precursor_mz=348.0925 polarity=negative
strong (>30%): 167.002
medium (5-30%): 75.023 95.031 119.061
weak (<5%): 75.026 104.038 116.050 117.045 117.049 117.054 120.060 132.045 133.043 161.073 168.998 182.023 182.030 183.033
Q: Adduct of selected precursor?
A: [M-H]-
Q: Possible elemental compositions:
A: C17H17ClFN3O2 (+1.3 ppm), C16H17FN3O3P (+1.8 ppm), C15H22ClFNO3P (-3.5 ppm); 83 CHNOPSFCl formulas within 10 ppm
Q: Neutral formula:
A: C17H17ClFN3O2
Q: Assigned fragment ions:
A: 167.002 C7H4ClN2O-; 119.061 C7H7N2-; 95.031 C6H4F-
Q: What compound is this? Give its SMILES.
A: CC(=O)Nc1ccc(NCC(=O)NCc2ccccc2F)c(Cl)c1
Q: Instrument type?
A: Bruker timsTOF Pro 2
Q: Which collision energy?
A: 60 eV
Q: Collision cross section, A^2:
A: 175.3
